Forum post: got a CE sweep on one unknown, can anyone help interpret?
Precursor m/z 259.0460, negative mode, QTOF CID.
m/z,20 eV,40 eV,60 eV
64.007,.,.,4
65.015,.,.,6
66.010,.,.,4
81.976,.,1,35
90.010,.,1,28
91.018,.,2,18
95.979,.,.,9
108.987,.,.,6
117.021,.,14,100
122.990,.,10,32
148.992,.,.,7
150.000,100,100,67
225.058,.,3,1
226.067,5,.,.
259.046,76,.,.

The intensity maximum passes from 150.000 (C5H2N4S-) at low energy to 117.021 (C5HN4-) at high energy.
1. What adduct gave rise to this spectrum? [M-H]-
2. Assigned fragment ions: 150.000 C5H2N4S-; 117.021 C5HN4-
3. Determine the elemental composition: C12H9FN4S
4. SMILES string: Fc1cccc(CSc2ncnc3[nH]cnc23)c1
